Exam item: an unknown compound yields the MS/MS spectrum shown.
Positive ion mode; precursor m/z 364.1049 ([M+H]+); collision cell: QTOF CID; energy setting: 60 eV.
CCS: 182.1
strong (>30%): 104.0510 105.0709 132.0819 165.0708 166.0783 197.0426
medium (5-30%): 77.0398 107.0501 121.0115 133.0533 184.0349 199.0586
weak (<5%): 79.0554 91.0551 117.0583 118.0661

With [M+H]+ as the ion type, we get M = 364.1049 - 1.0073 = 363.0976.
formula_candidates=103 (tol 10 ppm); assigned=C18H21NO3S2; error=+3.7 ppm; rdbe=9
The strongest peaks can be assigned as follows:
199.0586 C13H11S+, loss of C5H11NO3S
197.0426 C13H9S+, loss of C5H13NO3S
133.0533 C8H7NO+, loss of C10H15O2S2
132.0819 C9H10N+, loss of C9H12O3S2
121.0115 C7H5S+, loss of C11H17NO3S
104.0510 C7H6N+, loss of C11H16O3S2
77.0398 C6H5+, loss of C12H17NO3S2; phenyl
Fragment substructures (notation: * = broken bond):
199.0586 *C(Sc1ccccc1)c1ccccc1
197.0426 *C(Sc1ccccc1)c1ccccc1
133.0533 *NC(=O)C(*)c1ccccc1
Candidate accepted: CCS(=O)(=O)CCNC(=O)C(Sc1ccccc1)c1ccccc1, C18H21NO3S2.
